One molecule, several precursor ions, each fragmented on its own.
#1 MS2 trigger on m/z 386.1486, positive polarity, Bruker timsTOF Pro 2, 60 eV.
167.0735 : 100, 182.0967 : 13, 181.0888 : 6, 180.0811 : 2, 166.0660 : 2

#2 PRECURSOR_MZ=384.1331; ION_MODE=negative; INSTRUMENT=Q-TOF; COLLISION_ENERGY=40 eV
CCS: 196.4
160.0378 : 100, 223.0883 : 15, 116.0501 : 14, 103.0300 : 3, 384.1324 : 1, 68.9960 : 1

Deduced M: 385.1413 from 386.1486 as [M+H]+, 385.1404 from 384.1331 as [M-H]-.
What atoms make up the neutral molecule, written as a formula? C21H18F3N3O. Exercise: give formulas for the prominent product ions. from the [M+H]+ precursor, 182.0967 C13H12N+, 181.0888 C13H11N+, 167.0735 C12H9N+. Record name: 2-methyl-N-[(4-methylphenyl)(pyridin-2-yl)methyl]-6-(trifluoromethyl)pyridine-3-carboxamide. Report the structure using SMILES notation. Cc1ccc(C(NC(=O)c2ccc(C(F)(F)F)nc2C)c2ccccn2)cc1.
